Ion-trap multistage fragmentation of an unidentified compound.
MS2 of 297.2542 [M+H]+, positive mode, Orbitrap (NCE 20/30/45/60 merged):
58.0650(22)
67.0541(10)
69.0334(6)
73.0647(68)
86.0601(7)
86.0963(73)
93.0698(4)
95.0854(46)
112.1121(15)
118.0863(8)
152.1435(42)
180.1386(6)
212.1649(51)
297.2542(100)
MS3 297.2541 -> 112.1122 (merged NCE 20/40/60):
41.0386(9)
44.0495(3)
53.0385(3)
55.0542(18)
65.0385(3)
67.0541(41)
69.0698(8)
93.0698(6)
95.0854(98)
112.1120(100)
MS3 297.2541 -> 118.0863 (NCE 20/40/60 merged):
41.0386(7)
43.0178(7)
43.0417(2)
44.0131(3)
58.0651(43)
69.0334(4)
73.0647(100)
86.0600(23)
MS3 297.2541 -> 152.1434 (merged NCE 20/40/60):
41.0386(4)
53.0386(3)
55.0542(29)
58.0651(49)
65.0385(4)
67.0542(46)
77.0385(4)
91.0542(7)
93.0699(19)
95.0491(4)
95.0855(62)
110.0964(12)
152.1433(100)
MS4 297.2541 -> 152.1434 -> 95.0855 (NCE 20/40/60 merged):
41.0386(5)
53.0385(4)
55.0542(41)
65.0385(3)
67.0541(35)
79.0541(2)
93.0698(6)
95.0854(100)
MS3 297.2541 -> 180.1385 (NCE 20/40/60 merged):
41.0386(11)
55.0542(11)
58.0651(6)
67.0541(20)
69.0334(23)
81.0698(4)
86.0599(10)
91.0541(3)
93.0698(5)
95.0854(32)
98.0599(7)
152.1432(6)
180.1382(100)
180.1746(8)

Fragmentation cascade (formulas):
C17H33N2O2+ -(C10H19NO2)-> C7H14N+
C17H33N2O2+ -(C12H21N)-> C5H12NO2+
C17H33N2O2+ -(C7H15NO2)-> C10H18N+ -(C3H7N)-> C7H11+
C17H33N2O2+ -(C6H15NO)-> C11H18NO+
Formula: C17H32N2O2
Smiles: COC(C)(C)C(=O)NCC1(N2CCCCC2)CCCCC1
Name: 2-methoxy-2-methyl-N-{[1-(piperidin-1-yl)cyclohexyl]methyl}propanamide
